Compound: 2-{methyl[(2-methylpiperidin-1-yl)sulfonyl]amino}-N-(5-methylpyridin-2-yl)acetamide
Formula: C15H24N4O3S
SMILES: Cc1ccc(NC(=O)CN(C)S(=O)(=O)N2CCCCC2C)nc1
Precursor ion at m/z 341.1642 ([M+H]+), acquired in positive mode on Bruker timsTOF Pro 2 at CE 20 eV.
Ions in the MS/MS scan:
[
242.0601,100
341.1647,43
178.0983,11
214.0654,10
171.0232,8
100.1134,6
205.1012,5
119.0612,5
149.0715,2
]
